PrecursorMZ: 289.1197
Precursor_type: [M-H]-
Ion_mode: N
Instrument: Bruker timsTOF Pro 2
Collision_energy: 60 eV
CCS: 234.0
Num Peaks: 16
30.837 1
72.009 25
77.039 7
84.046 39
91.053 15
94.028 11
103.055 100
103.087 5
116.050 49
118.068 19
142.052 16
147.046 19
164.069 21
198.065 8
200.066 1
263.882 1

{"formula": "C15H18N2O4", "groups": "carboxylic acid, amide, lactam, benzene ring", "smiles": "O=C(CN1CCCC1=O)NC(Cc1ccccc1)C(=O)O", "name": "(2R)-2-[2-(2-oxopyrrolidin-1-yl)acetamido]-3-phenylpropanoic acid"}
